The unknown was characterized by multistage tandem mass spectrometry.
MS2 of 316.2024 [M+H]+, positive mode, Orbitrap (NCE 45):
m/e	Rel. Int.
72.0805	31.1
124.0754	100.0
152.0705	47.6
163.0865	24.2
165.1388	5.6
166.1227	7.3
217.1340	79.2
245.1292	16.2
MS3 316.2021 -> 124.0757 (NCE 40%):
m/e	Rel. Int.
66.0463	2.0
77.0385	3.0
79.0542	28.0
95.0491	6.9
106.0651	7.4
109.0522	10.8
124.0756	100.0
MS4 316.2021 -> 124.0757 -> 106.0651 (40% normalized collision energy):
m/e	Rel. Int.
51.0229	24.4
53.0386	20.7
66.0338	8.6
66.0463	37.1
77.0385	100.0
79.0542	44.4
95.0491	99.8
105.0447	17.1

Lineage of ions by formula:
C18H26N3O2+ -(C11H16N2O)-> C7H10NO+ -(H2O)-> C7H8N+
Identify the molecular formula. C18H25N3O2
Assigned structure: CCc1ccnc(C(=O)N2CCC(C(=O)N3CCCC3)CC2)c1
